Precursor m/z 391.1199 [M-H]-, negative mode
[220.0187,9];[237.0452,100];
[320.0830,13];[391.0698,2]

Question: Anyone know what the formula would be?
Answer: C16H20N6O4S
Question: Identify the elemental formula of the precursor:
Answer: C16H19N6O4S-
Question: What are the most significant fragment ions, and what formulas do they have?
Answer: 320.0830 C13H14N5O3S-, 237.0452 C9H9N4O2S-, 220.0187 C9H6N3O2S-
Question: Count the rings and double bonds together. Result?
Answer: 10
Question: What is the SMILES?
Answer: CC(Sc1nnc(-c2ccco2)n1CCC(N)=O)C(=O)NC(=O)NC1CC1
Question: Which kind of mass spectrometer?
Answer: Orbitrap ID-X
Question: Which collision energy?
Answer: NCE 15%
